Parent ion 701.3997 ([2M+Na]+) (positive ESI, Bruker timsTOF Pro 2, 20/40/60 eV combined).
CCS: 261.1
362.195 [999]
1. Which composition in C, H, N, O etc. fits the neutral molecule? C19H25N5O
